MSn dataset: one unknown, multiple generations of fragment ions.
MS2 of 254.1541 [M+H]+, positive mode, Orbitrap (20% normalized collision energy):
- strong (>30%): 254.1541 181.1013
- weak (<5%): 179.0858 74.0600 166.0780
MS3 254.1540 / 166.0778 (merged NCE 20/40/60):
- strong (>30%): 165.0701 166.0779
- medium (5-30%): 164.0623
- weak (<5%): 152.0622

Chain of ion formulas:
C17H20NO+, minus C4H10NO gives C13H10+
formula: C17H19NO
smiles: c1cccc2c1CN(C)CCOC2c1ccccc1
name: Nefopam
